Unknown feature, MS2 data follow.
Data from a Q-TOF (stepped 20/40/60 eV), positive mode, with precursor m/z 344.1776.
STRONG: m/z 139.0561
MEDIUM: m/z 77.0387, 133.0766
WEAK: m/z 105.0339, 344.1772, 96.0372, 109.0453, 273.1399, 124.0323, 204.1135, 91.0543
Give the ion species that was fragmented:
[M+H]+
Top-ranked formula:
C19H22FN3O2
Translate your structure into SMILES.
CCNC(=O)N1CCc2ccc(NCc3ccc(OC)c(F)c3)cc21
